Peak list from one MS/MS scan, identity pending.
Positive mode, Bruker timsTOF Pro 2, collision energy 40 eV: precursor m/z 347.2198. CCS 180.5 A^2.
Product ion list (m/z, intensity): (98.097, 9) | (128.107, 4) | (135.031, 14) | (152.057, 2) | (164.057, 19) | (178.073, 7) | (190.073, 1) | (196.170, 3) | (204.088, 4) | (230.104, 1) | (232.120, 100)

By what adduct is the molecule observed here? [M+H]+
What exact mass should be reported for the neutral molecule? 346.2117
What's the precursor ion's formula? C17H27N6O2+
What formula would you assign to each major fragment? 232.120 C11H14N5O+; 178.073 C7H8N5O+; 164.057 C6H6N5O+; 135.031 C5H3N4O+; 98.097 C6H12N+
m/z 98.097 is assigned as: C6H12N+
Neutral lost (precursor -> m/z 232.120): C6H13NO
Formula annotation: C17H26N6O2
Compute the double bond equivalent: 8
Can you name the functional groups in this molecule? tertiary amine; aniline nitrogen; piperidine; morpholine; pyrazole; pyrimidine
Inferred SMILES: CC1CN(CC2CCN(c3nc(=O)c4cn[nH]c4[nH]3)CC2)CC(C)O1
Proper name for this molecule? 6-{4-[(2,6-dimethylmorpholin-4-yl)methyl]piperidin-1-yl}-1H,4H,7H-pyrazolo[3,4-d]pyrimidin-4-one
